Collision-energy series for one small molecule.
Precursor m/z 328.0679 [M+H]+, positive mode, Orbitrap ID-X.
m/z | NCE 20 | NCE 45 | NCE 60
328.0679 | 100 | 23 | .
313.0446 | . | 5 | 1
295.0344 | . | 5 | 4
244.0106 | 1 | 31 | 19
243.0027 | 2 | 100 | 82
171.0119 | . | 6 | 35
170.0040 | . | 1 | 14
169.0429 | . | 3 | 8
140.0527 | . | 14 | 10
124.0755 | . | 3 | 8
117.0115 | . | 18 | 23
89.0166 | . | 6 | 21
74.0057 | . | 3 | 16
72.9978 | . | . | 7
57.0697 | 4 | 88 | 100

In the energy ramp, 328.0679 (C14H16ClFN3OS+) starts as the base peak and 57.0697 (C4H9+) ends as it.
1. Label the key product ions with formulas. 244.0106 C9H8ClFN3S+; 140.0527 C7H10NS+; 57.0697 C4H9+
2. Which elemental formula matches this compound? C14H15ClFN3OS
3. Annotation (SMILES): CC(C)(C)C(=O)c1sc(Nc2ccc(F)c(Cl)c2)nc1N
